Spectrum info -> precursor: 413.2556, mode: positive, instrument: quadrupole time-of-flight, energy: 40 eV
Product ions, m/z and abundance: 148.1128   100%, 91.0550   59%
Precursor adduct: [M+H]+
Possible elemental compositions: C23H32N4O3 (+2.1 ppm), C18H30F2N8O (-6.6 ppm), C15H33FN6O6 (+9.1 ppm), C15H31F3N8O2 (-9.4 ppm); 62 CHNOPSFCl formulas within 10 ppm
Anyone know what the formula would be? C23H32N4O3
Which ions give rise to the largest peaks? 148.1128 C10H14N+; 91.0550 C7H7+
Which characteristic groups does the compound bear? amide, tertiary amine, benzene ring, piperidine
What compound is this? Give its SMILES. n1nc(C2CCOCC2)oc1C1CCCCN1C(=O)C(C)N(C)Cc1ccccc1
